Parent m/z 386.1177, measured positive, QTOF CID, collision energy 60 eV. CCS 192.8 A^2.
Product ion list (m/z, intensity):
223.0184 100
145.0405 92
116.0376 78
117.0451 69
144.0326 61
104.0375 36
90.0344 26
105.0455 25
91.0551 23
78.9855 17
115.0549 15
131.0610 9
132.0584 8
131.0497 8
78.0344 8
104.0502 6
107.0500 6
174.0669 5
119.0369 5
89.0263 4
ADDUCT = [M+H]+
FORMULA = C19H19N3O4S
GROUPS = amide; sulfone; methoxy; benzene ring; pyridine; imidazole
SMILES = COc1cccc(C2(NC(=O)c3nc(S(C)(=O)=O)n4ccccc34)CC2)c1
